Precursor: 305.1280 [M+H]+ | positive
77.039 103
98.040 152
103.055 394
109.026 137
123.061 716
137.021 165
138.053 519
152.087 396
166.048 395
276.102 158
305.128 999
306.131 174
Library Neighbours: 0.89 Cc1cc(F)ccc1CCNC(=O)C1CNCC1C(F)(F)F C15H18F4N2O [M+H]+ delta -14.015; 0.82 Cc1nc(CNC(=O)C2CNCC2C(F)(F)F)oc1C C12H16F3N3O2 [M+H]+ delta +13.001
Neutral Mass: 304.1199
Candidate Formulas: C9H22F2N4OS2 (+1.4 ppm), C14H16F4N2O (+2.8 ppm), C12H13FN8O (+3.6 ppm), C17H21O3P (-6.9 ppm), C11H20F4N2OS (-8.3 ppm); 43 CHNOPSFCl formulas within 10 ppm
Formula: C14H16F4N2O
Groups: amide; secondary amine; benzene ring; pyrrolidine; trifluoromethyl; aryl fluoride
Smiles: O=C(NCCc1ccccc1F)C1CNCC1C(F)(F)F
Name: (3S,4S)-N-[2-(2-fluorophenyl)ethyl]-4-(trifluoromethyl)pyrrolidine-3-carboxamide
Instrument: Bruker timsTOF Pro 2
Collision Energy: 20/40/60 eV combined
Ccs: 163.1
